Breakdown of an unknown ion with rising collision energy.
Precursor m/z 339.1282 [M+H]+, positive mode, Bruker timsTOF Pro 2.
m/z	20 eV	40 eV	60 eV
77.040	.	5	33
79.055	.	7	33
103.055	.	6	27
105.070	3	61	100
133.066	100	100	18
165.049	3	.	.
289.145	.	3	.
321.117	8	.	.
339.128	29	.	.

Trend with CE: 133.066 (C9H9O+) dominant early, 105.070 (C8H9+) dominant late.
1. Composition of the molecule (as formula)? C18H18N4OS
2. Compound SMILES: Cc1cc(C)cc(C(=O)Nc2ccccc2Sc2nncn2C)c1
